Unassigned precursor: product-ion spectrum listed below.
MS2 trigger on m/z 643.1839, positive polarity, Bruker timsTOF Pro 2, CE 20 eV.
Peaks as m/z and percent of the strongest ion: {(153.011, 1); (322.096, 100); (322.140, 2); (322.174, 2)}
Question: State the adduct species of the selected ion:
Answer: [2M+H]+
Question: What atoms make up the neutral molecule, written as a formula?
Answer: C15H16ClN3O3
Question: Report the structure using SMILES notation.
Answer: Cc1ccc(Cl)cc1C(=O)NC1COCC1Oc1cn[nH]c1
